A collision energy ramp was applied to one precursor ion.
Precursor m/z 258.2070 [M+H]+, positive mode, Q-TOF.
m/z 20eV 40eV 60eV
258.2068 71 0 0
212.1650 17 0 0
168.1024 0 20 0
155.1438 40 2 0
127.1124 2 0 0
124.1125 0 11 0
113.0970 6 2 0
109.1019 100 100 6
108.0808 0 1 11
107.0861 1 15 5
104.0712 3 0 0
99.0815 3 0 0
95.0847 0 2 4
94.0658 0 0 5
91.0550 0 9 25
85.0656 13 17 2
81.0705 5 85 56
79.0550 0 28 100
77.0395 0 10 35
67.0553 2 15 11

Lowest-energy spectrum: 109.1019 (C8H13+) on top. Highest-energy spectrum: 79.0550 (C6H7+) on top.
Fragment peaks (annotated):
212.1650 C12H22NO2+, 168.1024 C9H14NO2+, 155.1438 C10H19O+, 124.1125 C8H14N+, 109.1019 C8H13+, 108.0808 C7H10N+, 107.0861 C8H11+, 85.0656 C5H9O+
So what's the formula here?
C14H27NO3
Assigned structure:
CCOC1CC(N(C)CCC(=O)O)C1(CC)CC
